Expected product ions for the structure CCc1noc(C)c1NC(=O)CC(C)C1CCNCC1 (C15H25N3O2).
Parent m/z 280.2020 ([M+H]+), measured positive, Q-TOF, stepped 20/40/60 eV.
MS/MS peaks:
280.202,100(C15H26N3O2+) 154.123,41(C9H16NO+) 136.112,19(C9H14N+) 127.087,3(C6H11N2O+) 110.097,5(C7H12N+) 110.060,4(C6H8NO+) 107.086,5(C8H11+) 95.086,4(C7H11+) 91.055,5(C7H7+) 80.050,3(C5H6N+)
